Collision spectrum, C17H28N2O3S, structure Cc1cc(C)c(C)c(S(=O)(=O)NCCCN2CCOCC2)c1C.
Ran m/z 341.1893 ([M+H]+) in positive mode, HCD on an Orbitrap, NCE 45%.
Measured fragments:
100.075 (37), 105.070 (11), 128.107 (24), 133.101 (100), 141.070 (25), 151.112 (39), 161.107 (15), 341.190 (35)
